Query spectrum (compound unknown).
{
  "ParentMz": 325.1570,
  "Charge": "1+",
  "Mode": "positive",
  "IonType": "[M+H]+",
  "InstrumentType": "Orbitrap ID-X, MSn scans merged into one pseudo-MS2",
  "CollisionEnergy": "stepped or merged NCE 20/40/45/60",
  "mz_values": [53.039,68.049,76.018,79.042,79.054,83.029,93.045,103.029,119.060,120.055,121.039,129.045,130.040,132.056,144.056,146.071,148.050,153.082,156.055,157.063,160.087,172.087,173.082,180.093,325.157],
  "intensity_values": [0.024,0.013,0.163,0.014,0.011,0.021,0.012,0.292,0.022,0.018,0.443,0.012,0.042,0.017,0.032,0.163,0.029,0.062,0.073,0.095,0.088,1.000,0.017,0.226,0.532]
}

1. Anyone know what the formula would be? C17H17FN6
2. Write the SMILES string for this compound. N#Cc1cccc(N2CCN(c3ncnc(C4CC4)c3F)CC2)n1
3. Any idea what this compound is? 6-[4-(6-Cyclopropyl-5-fluoropyrimidin-4-yl)piperazin-1-yl]pyridine-2-carbonitrile
